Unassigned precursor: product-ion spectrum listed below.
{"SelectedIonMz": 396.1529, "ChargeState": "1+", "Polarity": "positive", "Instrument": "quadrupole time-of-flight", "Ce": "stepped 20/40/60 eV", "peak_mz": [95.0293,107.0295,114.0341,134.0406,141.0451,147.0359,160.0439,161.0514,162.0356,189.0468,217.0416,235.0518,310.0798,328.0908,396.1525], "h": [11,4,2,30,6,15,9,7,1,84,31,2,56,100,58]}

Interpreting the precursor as [M+H]+ gives M = 396.1529 - 1.0073, i.e. 395.1456 Da.
129 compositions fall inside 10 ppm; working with C22H19F2N3O2 (+2.8 ppm; RDBE 14).
Peak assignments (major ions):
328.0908 C17H12F2N3O2+, loss of C5H8
310.0798 C17H10F2N3O+, loss of C5H10O
217.0416 C11H6FN2O2+, loss of C11H14FN
161.0514 C9H6FN2+, loss of C13H14FNO2
141.0451 C9H5N2+, loss of C13H15F2NO2
134.0406 C8H5FN+, loss of C14H15FN2O2
107.0295 C7H4F+, loss of C15H16FN3O2
95.0293 C6H4F+, loss of C16H16FN3O2
Substructure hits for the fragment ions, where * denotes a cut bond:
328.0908 *N(C(=O)c1nn(-c2ccc(F)cc2)ccc1=O)c1ccc(F)cc1
217.0416 *C(=O)c1nn(-c2ccc(F)cc2)ccc1=O
The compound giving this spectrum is N-cyclopentyl-N,1-bis(4-fluorophenyl)-4-oxo-1,4-dihydropyridazine-3-carboxamide, C22H19F2N3O2, SMILES O=C(c1nn(-c2ccc(F)cc2)ccc1=O)N(c1ccc(F)cc1)C1CCCC1.
